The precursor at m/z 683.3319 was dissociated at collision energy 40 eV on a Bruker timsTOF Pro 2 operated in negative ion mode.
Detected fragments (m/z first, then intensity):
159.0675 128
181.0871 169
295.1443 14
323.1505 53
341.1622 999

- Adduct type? [2M-H]-
- Computed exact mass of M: 342.1692
- Precursor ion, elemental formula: C36H43N8O6-
- Main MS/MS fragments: 341.1622 C18H21N4O3-, 181.0871 C10H13O3-, 159.0675 C8H7N4-
- Determine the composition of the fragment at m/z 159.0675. C8H7N4-
- State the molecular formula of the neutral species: C18H22N4O3
- How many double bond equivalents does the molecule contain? 10
- Anyone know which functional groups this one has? carboxylic acid, amide, benzene ring
- Assigned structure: N(C(=O)CC1(C(=O)O)CCCCCC1)c1cccc(-n2ccnn2)c1
